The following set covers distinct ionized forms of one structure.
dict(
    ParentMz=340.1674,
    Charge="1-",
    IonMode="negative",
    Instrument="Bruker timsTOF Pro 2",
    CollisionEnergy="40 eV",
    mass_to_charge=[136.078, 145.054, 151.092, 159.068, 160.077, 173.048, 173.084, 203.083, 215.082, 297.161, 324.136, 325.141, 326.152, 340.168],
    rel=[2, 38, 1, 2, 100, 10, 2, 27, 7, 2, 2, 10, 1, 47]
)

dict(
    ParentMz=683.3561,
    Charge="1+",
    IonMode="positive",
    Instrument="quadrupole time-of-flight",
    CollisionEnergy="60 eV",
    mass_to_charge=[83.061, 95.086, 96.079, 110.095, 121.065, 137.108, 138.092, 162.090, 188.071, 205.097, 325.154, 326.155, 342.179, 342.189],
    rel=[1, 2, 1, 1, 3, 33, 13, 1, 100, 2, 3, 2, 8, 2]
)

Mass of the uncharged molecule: 341.1747 from 340.1674 as [M-H]-, 341.1744 from 683.3561 as [2M+H]+.
Q: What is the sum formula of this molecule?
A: C19H23N3O3
Q: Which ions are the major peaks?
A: from the [2M+H]+ precursor, 325.154 C19H21N2O3+; 188.071 C11H10NO2+; 138.092 C8H12NO+; 137.108 C8H13N2+
Q: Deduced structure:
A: C1(C)(C)C(=O)Nc2cc(C(=O)NC3CCC(=O)NC3C3CC3)ccc21
